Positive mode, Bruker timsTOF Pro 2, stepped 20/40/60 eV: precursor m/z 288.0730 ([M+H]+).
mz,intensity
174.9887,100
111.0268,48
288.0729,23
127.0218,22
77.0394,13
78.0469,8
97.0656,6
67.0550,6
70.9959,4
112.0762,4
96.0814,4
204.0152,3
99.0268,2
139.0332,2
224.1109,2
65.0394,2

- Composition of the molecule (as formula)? C12H17NO3S2
- Canonical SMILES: N1(S(=O)(=O)c2cc(C)sc2C)CC2(CCOC2)C1
